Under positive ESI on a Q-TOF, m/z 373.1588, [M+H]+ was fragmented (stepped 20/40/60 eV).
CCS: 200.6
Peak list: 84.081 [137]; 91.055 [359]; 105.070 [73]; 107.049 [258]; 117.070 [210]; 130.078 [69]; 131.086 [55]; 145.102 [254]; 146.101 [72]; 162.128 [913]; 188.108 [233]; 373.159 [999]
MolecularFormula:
C20H24N2O3S
Structure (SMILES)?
CS(=O)(=O)c1ccc(CNC(=O)N2CCC(c3ccccc3)CC2)cc1
